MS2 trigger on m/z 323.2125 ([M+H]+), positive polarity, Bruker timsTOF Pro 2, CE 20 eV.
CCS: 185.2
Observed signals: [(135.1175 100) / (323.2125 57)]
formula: C21H26N2O
fragments: 135.1175 C10H15+
smiles: C1C2CC3CC1CC(NC(=O)CCn1ccc4ccccc41)(C2)C3
